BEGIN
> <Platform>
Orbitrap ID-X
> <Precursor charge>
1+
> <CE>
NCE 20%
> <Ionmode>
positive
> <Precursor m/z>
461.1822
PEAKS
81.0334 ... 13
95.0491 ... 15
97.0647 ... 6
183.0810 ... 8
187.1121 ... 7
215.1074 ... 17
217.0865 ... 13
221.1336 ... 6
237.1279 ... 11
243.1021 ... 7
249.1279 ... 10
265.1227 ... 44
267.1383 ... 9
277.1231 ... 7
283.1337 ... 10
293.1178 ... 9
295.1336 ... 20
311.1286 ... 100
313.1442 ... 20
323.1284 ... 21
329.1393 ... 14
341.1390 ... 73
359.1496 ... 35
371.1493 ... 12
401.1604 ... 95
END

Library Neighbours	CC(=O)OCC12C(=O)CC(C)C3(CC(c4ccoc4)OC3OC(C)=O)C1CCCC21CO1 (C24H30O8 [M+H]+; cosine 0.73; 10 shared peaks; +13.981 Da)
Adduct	[M+H]+
Formula	C24H28O9
Fragments	401.1604 C22H25O7+, 359.1496 C20H23O6+, 341.1390 C20H21O5+, 323.1284 C20H19O4+, 311.1286 C19H19O4+
Neutral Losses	C2H4O2 (acetic acid) to 401.1604
Rdbe	11
Np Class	Terpenoids; Diterpenoids
Name	Teucryeminone
Smiles	CC(=O)OCC12C(=O)CC(C)C3(CC(c4ccoc4)OC3=O)C1CCC(OC(C)=O)C21CO1
Reported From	Teucrium yemense, Teucrium brevifolium
